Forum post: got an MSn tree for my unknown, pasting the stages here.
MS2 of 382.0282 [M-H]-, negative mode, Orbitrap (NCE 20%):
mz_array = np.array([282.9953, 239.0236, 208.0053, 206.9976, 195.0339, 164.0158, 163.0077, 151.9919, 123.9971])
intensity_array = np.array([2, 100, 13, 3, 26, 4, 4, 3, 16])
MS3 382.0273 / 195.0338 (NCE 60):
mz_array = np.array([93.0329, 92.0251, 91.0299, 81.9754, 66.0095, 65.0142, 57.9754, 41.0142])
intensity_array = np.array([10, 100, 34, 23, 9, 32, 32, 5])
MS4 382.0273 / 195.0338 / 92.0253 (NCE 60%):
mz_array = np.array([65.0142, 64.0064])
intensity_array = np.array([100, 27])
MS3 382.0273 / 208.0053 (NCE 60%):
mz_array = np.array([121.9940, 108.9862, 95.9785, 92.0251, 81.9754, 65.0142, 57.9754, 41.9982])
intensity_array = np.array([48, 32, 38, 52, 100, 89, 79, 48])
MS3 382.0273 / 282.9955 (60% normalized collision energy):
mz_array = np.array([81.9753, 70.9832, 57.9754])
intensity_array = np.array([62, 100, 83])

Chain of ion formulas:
C13H12N5O5S2-, minus C4H5NO2 gives C9H7N4O3S2-
{"formula": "C13H13N5O5S2", "smiles": "CON=C(C(=O)NC1C(=O)N2C(C(=O)O)=CCSC12)c1csc(N)n1", "name": "ceftizoxime"}
